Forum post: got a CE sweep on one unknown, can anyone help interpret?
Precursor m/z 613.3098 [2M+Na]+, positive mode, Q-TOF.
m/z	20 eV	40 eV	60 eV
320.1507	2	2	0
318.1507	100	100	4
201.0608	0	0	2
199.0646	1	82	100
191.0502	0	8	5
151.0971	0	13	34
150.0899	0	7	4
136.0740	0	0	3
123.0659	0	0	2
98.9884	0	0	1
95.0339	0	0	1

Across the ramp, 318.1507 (C16H25NNaO2S+) is the base peak at the low end and 199.0646 (C7H14NNaO2S+) at the high end.
{"fragments": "318.1507 C16H25NNaO2S+, 199.0646 C7H14NNaO2S+", "formula": "C16H25NO2S", "smiles": "Cc1ccc(C)c(CS(=O)C(C)C(=O)NC(C)(C)C)c1", "name": "N-tert-butyl-2-[(2,5-dimethylphenyl)methanesulfinyl]propanamide"}
